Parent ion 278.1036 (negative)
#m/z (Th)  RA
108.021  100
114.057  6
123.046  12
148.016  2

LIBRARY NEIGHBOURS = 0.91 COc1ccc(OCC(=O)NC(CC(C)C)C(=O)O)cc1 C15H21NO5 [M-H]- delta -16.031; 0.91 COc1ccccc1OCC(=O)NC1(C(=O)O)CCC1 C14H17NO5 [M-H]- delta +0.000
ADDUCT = [M-H]-
FORMULA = C14H17NO5
SMILES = COc1ccccc1OCC(=O)N1CCCC1C(=O)O
INSTRUMENT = Bruker timsTOF Pro 2
COLLISION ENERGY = 40 eV
CCS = 166.9
